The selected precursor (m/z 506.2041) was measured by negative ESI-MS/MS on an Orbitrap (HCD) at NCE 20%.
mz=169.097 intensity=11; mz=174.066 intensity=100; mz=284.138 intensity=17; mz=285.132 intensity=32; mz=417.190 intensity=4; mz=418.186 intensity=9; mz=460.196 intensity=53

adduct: [M+HCOO]-
formula: C25H27N5O4
class: Organoheterocyclic compounds > Azoles > Oxadiazoles
smiles: CC(=O)Nc1ccc(CC(=O)N2CCCC(c3nc(-c4ccc(NC(C)=O)cc4)no3)C2)cc1
name: N-[4-(5-{1-[2-(4-ACETAMIDOPHENYL)ACETYL]PIPERIDIN-3-YL}-1,2,4-OXADIAZOL-3-YL)PHENYL]ACETAMIDE
